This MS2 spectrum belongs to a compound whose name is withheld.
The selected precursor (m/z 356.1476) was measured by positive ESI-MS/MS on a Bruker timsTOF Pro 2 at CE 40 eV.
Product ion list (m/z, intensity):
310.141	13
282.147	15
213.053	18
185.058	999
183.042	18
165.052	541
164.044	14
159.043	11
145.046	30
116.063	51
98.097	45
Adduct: [M+H]+
Formula: C18H20F3NO3
Smiles: CC1CC(C(=O)O)CN(C(=O)C2(c3cccc(C(F)(F)F)c3)CC2)C1
Name: 5-methyl-1-{1-[3-(trifluoromethyl)phenyl]cyclopropanecarbonyl}piperidine-3-carboxylic acid
